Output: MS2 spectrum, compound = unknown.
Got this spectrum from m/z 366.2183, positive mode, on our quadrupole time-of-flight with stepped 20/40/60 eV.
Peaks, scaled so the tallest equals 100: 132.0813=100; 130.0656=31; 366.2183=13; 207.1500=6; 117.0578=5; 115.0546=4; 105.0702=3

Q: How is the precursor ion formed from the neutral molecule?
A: [M+H]+
Q: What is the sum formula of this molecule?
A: C22H27N3O2
Q: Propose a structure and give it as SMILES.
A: Cc1ccc(NC(=O)C2Cc3ccccc3CN2)cc1NC(=O)C(C)(C)C
